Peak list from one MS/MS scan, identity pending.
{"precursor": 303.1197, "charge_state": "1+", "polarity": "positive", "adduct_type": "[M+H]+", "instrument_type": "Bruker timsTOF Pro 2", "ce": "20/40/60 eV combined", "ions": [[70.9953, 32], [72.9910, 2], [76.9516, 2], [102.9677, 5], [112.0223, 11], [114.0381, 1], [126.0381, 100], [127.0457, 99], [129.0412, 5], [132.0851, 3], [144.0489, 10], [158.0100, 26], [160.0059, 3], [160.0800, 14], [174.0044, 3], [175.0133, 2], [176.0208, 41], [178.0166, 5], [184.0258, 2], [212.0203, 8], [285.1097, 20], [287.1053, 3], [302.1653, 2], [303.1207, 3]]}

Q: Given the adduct [M+H]+, what is the neutral mass? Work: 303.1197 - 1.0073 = 302.1124 Da.
A 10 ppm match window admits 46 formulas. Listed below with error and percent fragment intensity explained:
C11H16F2N6S -0.3 ppm, 63%
C13H22N2O2S2 +0.5 ppm, 95%
C10H20F2N2O4S +4.1 ppm, 67%
C8H17F3N6OS -4.1 ppm, 87%
C13H19FN2O3S +7.9 ppm, 76%
The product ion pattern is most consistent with C13H22N2O2S2 (mass error +0.5 ppm, RDBE 4).
Interpretation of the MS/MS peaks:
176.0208 C6H10NOS2+, loss of C7H13NO
158.0100 C6H8NS2+, loss of C7H15NO2
127.0457 C6H9NS+, loss of C7H14NO2S
126.0381 C6H8NS+, loss of C7H15NO2S
70.9953 C3H3S+, loss of C10H20N2O2S
Structural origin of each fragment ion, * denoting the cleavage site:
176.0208 *S(=O)Cc1csc(CC)n1
127.0457 *Cc1csc(CC)n1
126.0381 *Cc1csc(CC)n1
Hence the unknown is CCc1nc(CS(=O)C(C)C(=O)NCC(C)C)cs1, corresponding to C13H22N2O2S2.
